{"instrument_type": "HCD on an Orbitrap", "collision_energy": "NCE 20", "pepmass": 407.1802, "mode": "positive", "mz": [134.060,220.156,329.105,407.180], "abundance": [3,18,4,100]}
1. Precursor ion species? [M+H]+
2. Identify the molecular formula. C19H21F3N6O
3. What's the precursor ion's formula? C19H22F3N6O+
4. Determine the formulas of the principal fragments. 220.156 C11H18N5+
5. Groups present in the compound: urea; benzene ring; piperazine; trifluoromethyl
6. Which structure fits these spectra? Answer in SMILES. c1(NC(=O)N2CCN(C3=CC4=NCC(C)N4C=N3)CC2)ccc(C(F)(F)F)cc1
7. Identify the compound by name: 4-{3-METHYL-2H,3H-IMIDAZO[1,2-C]PYRIMIDIN-7-YL}-N-[4-(TRIFLUOROMETHYL)PHENYL]PIPERAZINE-1-CARBOXAMIDE
